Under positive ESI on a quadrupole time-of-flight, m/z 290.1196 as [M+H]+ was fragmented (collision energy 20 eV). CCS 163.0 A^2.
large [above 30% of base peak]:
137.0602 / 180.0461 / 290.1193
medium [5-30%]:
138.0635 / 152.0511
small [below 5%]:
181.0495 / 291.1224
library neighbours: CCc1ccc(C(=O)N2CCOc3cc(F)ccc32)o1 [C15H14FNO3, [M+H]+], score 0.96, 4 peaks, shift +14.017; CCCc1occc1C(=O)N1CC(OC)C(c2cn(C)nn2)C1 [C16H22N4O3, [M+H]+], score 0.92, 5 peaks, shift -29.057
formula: C16H16FNO3
fragments: 180.0461 C9H7FNO2+; 152.0511 C8H7FNO+; 137.0602 C8H9O2+
groups: amide, benzene ring, furan, aryl fluoride
smiles: CCc1cc(C)c(C(=O)N2CCOc3ccc(F)cc32)o1
